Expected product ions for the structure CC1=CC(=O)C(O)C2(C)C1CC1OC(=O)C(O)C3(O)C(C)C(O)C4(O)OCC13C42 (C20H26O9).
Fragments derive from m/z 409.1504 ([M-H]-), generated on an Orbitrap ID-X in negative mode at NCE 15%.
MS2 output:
409.1494  17 "C20H25O9-"; 391.1391  36 "C20H23O8-"; 365.1595  6 "C19H25O7-"; 361.1282  61 "C19H21O7-"; 317.1382  100 "C18H21O5-"; 289.1435  75 "C17H21O4-"; 277.1069  19 "C15H17O5-"
